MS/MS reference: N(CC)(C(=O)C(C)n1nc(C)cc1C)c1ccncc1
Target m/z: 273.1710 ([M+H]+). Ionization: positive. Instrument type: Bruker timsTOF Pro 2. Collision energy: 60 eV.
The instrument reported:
m/z | 相対強度 | 帰属
67.043 | 0.120 | 
78.035 | 0.046 | C5H4N+
79.042 | 0.069 | C5H5N+
80.050 | 0.217 | C5H6N+
82.066 | 0.165 | C5H8N+
94.066 | 0.113 | C6H8N+
95.061 | 0.250 | C5H7N2+
97.076 | 0.173 | C5H9N2+
108.069 | 0.098 | C6H8N2+
119.061 | 0.051 | C7H7N2+
121.077 | 0.104 | C7H9N2+
123.092 | 1.000 | C7H11N2+
CCS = 163.6
